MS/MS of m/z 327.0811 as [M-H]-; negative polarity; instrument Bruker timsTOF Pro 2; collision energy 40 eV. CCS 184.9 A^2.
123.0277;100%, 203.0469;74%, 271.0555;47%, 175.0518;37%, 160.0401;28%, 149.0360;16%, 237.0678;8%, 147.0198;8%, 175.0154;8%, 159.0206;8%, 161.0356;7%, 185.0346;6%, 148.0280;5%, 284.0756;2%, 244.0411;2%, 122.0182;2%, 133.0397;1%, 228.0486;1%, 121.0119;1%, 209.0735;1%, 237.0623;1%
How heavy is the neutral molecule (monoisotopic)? 328.0882. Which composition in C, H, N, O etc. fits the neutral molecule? C17H16N2O3S. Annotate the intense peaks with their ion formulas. 271.0555 C14H11N2O2S-; 203.0469 C10H7N2O3-; 175.0518 C9H7N2O2-; 160.0401 C9H6NO2-; 123.0277 C7H7S-. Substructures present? amide, lactam, benzene ring, thiophene. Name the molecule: N-(2-methyl-3-oxo-3,4-dihydro-2H-1,4-benzoxazin-6-yl)-4H,5H,6H-cyclopenta[b]thiophene-2-carboxamide. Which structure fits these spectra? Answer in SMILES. CC1Oc2ccc(NC(=O)c3cc4c(s3)CCC4)cc2NC1=O.
